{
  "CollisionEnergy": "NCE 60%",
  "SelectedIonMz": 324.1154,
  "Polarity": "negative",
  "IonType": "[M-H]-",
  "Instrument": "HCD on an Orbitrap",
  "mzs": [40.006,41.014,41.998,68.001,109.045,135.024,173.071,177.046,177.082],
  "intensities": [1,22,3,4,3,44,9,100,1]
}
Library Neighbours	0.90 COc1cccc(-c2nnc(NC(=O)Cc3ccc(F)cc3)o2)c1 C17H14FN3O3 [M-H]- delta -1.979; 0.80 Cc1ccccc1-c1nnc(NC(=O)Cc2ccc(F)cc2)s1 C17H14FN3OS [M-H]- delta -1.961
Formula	C18H16FN3O2
Precursor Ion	C18H15FN3O2-
Fragments	68.001 C2N2O-; 41.998 CNO-; 41.014 CHN2-
Diagnostic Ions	41.998 = cyanate
Rdbe	12
Smiles	Cc1ccc(C)c(-c2nnc(NC(=O)Cc3ccc(F)cc3)o2)c1
